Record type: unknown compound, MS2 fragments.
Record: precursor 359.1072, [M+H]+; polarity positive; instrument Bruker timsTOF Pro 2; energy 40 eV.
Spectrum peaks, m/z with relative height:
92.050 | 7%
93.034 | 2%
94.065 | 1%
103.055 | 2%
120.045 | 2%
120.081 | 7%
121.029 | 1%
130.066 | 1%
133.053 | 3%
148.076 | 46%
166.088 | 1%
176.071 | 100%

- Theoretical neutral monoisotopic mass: 358.0987
- What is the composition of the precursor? C18H19N2O4S+
- Which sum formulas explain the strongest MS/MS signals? 176.071 C10H10NO2+, 148.076 C9H10NO+, 92.050 C6H6N+
- State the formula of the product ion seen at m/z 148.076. C9H10NO+
- Precursor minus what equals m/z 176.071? C8H9NO2S
- Top-ranked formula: C18H18N2O4S
- Sum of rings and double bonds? 11
- Detected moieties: amide, benzene ring
- Structure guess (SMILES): c1cccc2c1S(=O)(=O)CC2NC(=O)c1cccc(NC(=O)CC)c1
- Name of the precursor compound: N-(1,1-dioxo-2,3-dihydro-1lambda6-benzothiophen-3-yl)-3-propanamidobenzamide
